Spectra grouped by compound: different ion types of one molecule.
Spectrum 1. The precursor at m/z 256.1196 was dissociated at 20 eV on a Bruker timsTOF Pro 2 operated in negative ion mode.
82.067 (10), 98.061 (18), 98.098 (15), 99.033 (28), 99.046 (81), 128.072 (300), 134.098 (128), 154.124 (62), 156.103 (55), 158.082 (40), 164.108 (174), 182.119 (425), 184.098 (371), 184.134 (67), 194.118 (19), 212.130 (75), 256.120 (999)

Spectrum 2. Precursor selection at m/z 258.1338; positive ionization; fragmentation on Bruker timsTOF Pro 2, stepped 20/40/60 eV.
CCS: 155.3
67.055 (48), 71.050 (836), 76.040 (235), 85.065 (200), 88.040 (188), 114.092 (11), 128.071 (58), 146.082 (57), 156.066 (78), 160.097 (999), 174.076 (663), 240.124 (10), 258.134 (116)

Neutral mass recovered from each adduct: 257.1269 from 256.1196 as [M-H]-, 257.1265 from 258.1338 as [M+H]+.
formula: C12H19NO5
fragments: from the [M+H]+ precursor, 174.076 C7H12NO4+, 160.097 C7H14NO3+, 85.065 C5H9O+, 76.040 C2H6NO2+, 71.050 C4H7O+
smiles: O=C(O)CN(C(=O)C1CCCO1)C1CCOCC1
